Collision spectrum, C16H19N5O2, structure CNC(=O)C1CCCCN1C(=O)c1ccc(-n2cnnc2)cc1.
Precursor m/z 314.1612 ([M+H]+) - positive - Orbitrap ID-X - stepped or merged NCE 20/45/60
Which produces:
DOMINANT (above 30% of base peak) at m/z 145.040 145.063 314.161.
INTERMEDIATE (5-30%) at m/z 84.081 172.051 177.053 255.124.
MINOR (below 5%) at m/z 228.113.
